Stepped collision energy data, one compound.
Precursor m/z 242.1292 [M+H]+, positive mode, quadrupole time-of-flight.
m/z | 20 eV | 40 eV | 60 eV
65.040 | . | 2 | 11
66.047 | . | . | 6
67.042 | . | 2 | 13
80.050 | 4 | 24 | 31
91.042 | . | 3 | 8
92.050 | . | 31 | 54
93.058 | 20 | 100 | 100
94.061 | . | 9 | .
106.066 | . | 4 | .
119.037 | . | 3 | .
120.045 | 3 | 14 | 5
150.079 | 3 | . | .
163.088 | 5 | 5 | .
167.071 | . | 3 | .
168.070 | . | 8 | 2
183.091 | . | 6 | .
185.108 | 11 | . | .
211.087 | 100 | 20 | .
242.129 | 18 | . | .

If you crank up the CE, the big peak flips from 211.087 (C13H11N2O+) to 93.058 (C6H7N+).
Identify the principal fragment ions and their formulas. 211.087 C13H11N2O+; 185.108 C12H13N2+; 120.045 C7H6NO+; 93.058 C6H7N+; 92.050 C6H6N+; 80.050 C5H6N+
What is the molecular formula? C14H15N3O
Structure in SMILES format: CNC(=O)c1ccc(NCc2ccncc2)cc1
